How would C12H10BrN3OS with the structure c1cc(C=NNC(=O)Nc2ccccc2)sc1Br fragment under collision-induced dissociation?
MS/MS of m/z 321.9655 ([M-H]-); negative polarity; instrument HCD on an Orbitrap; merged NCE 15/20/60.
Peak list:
78.9183 100 = Br-
94.9955 7 = C5H3S-
123.0019 59 = C5H3N2S-
202.9282 66 = C5H4BrN2S-
321.9663 8 = C12H9BrN3OS-
